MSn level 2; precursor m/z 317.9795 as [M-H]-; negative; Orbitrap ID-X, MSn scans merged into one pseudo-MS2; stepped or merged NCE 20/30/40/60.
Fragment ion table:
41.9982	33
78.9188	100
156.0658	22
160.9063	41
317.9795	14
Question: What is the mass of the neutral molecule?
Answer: 318.9878
Question: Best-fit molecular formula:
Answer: C11H14BrNO3S
Question: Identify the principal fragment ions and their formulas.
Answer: 160.9063 C4H2BrS-, 156.0658 C7H10NO3-, 78.9188 Br-, 41.9982 CNO-
Question: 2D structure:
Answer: O=C(NCC1(O)CCOCC1)c1cc(Br)cs1
